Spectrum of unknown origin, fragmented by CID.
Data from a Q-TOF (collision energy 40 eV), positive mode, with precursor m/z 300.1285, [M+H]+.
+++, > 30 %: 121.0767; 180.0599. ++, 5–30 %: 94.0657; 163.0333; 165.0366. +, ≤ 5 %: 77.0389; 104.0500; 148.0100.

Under [M+H]+, neutral M equals 300.1285 - 1.0073 = 299.1212 Da.
Taking C15H17N5S from the 30 candidates at 10 ppm (+2.5 ppm error, RDBE 10).
Fragments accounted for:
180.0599 C8H10N3S+, loss of C7H8N2
165.0366 C7H7N3S+, loss of C8H11N2
163.0333 C8H7N2S+, loss of C7H11N3
121.0767 C7H9N2+, loss of C8H9N3S
94.0657 C6H8N+, loss of C9H10N4S
The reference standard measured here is N-{6-ethylthieno[2,3-d]pyrimidin-4-yl}-4,5,6,7-tetrahydro-1H-indazol-7-amine, C15H17N5S, CCc1cc2c(NC3CCCc4cn[nH]c43)ncnc2s1.
Configuration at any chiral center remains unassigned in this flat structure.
